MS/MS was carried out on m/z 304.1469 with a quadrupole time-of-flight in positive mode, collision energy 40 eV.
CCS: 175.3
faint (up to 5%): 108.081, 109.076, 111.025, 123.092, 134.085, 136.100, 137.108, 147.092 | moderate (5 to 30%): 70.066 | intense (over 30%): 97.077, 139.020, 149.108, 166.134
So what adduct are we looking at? [M+H]+. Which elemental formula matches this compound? C16H18FN3O2. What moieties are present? amide; phenol; benzene ring; pyrrolidine; pyrazole; aryl fluoride. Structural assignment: c1cc(F)cc(C(=O)N2CCCC2c2cnn(C)c2C)c1O.
